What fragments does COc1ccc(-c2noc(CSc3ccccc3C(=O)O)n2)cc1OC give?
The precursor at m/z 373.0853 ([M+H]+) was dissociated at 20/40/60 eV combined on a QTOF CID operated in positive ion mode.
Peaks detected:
mid (5-30%): 77.039 [C6H5+]	109.011 [C6H5S+]	111.026 [C6H7S+]	123.028	139.021 [C7H7OS+]	149.006 [C8H5OS+]	153.001 [C7H5O2S+]	177.066 [C9H9N2O2+]	205.061 [C10H9N2O3+]
high (30-100%): 137.006 [C7H5OS+]	167.017 [C8H7O2S+]	179.082 [C9H11N2O2+]
CCS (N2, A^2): 185.2
